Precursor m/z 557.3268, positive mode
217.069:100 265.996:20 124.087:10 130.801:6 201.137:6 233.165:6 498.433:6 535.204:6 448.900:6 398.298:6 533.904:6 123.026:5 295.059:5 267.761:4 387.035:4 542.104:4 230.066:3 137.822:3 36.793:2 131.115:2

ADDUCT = [2M+Na]+
FORMULA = C12H21N5O2
SMILES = CCN(CC)C(=O)Nc1c(OC)ncnc1N(C)C
INSTRUMENT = Bruker timsTOF Pro 2
COLLISION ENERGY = 60 eV
CCS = 224.3
